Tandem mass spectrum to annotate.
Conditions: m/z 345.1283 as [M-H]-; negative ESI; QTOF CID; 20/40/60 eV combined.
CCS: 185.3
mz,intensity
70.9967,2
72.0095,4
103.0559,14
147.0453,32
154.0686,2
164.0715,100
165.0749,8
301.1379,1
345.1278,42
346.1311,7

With [M-H]- as the ion type, we get M = 345.1283 + 1.0073 = 346.1356.
78 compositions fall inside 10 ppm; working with C18H22N2O3S (+1.3 ppm; RDBE 9).
Explained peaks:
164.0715 C9H10NO2-, loss of C9H11NOS
147.0453 C9H7O2-, loss of C9H14N2OS
103.0559 C8H7-, loss of C10H14N2O3S
72.0095 C2H2NO2-, loss of C16H19NOS
Structure: n1c(CC(=O)NC(Cc2ccccc2)C(=O)O)csc1C(C)(C)C (C18H22N2O3S).
